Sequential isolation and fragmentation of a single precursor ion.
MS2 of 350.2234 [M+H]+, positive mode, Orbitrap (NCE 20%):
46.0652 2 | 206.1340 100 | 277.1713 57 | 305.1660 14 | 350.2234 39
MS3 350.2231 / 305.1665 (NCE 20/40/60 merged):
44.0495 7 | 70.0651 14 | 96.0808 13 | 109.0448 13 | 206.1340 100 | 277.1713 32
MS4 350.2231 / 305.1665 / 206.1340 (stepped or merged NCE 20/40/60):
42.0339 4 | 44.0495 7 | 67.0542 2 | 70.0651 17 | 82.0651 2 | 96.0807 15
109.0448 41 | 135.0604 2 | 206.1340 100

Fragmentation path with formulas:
C19H29FN3O2+, minus C2H7N gives C17H22FN2O2+, minus C4H5NO2 gives C13H17FN+
- Which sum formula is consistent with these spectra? C19H28FN3O2
- Resolved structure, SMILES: CC(NC(=O)CN1CCC(Cc2cccc(F)c2)CC1)C(=O)N(C)C
